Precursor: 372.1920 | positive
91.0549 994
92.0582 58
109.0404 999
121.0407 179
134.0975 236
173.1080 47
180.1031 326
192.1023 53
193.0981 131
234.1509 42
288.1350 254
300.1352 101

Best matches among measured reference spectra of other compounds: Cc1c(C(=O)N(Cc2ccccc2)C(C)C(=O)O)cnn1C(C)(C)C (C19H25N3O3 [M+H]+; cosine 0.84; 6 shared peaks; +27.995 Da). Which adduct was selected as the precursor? [M+H]+. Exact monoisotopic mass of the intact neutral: 371.1845. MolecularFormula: C20H25N3O4. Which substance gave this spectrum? 2-{N-benzyl-1-[5-methyl-1-(oxan-4-yl)-1H-pyrazol-4-yl]formamido}propanoic acid. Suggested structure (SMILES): Cc1c(C(=O)N(Cc2ccccc2)C(C)C(=O)O)cnn1C1CCOCC1. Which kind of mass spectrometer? Bruker timsTOF Pro 2. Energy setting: 40 eV. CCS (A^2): 188.0.
